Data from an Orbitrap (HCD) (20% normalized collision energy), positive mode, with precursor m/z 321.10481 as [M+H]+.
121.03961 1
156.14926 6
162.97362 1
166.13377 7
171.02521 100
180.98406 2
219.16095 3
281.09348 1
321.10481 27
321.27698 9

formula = C16H14F2N2O3
smiles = c1ccc(OC(F)F)c(C(=O)N2CC(C)Oc3ncccc32)c1
name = 1-[2-(difluoromethoxy)benzoyl]-3-methyl-1H,2H,3H-pyrido[2,3-b][1,4]oxazine
